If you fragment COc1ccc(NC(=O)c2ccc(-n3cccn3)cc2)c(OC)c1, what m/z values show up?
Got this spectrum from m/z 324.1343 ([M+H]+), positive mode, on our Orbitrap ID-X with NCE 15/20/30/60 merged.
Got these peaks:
# m/z,intensidade,atribuição
115.0539,2,
116.0491,9,
134.0597,6,C8H8NO+
142.0523,3,C9H6N2+
143.0600,25,C9H7N2+
171.0553,100,C10H7N2O+
324.1339,11,C18H18N3O3+
